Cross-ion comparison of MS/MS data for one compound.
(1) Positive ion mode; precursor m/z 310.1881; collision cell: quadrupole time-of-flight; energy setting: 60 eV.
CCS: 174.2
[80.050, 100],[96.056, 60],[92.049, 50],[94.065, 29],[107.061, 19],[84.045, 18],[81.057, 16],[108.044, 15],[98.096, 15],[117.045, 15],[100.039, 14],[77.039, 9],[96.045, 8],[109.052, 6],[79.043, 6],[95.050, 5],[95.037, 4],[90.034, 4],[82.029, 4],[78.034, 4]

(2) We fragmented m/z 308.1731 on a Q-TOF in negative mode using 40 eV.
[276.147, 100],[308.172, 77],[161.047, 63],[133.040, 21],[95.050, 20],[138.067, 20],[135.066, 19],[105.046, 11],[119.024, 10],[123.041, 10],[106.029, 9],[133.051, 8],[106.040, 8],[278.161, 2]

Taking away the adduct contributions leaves 309.1808 from 310.1881 as [M+H]+; 309.1804 from 308.1731 as [M-H]-.
Composition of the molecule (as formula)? C14H23N5O3. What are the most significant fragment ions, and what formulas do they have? from the [M+H]+ precursor, 107.061 C6H7N2+; 96.056 C4H6N3+; 94.065 C6H8N+; 84.045 C4H6NO+; 80.050 C5H6N+. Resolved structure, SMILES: COC1CN(C(=O)N2CC(C)OC(C)C2)CC1c1c[nH]nn1.
